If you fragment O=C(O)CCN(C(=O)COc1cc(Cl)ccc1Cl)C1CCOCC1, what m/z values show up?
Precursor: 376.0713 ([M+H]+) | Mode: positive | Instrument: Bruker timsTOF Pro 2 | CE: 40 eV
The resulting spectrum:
```text
productMz=67.0546; rel=239; annotation=C5H7+
productMz=83.0495; rel=590; annotation=C5H7O+
productMz=84.0442; rel=123; annotation=C4H6NO+
productMz=85.0646; rel=394; annotation=C5H9O+
productMz=112.0397; rel=831; annotation=C5H6NO2+
productMz=174.9722; rel=999; annotation=C7H5Cl2O+
productMz=203.9994; rel=129; annotation=C8H8Cl2NO+
productMz=219.9943; rel=534
productMz=231.9930; rel=452; annotation=C9H8Cl2NO2+
```
CCS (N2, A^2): 184.8
